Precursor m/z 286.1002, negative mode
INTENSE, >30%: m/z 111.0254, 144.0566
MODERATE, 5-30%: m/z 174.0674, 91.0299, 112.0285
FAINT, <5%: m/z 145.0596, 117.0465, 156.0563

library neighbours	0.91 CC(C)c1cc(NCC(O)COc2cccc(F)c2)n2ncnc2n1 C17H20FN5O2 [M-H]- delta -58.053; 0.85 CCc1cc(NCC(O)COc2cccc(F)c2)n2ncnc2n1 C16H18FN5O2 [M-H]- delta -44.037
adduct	[M-H]-
formula	C15H14FN3O2
rdbe	10
groups	alcohol, nitrile, benzene ring, pyridine, aryl fluoride
smiles	N#Cc1ccc(NCC(O)COc2ccc(F)cc2)nc1
instrument	Bruker timsTOF Pro 2
collision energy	20 eV
ccs	167.7
